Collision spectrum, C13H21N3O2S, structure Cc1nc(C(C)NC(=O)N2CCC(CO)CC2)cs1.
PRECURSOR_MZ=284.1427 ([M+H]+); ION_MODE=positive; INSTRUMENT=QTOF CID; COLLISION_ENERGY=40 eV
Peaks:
142.087 4 <C7H12NO2+>
126.037 100 <C6H8NS+>
116.108 11 <C6H14NO+>
98.097 3 <C6H12N+>
85.011 12
81.071 2 <C6H9+>
CCS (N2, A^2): 166.5
